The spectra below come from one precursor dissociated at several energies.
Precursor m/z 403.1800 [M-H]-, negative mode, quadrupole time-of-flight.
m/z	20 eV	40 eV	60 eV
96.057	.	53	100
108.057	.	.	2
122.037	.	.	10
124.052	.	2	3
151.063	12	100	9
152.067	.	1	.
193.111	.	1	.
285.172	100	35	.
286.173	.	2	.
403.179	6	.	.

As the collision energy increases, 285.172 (C16H21N4O-) gives way to 96.057 (C4H6N3-) as the dominant ion.
- Assign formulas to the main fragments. 285.172 C16H21N4O-, 151.063 C6H7N4O-, 96.057 C4H6N3-
- Elemental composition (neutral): C20H28N4O3S
- Structure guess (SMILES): Cc1cccc(C(C)(C)NCC(=O)Nc2cc(C)nn2C2CCS(=O)(=O)C2)c1
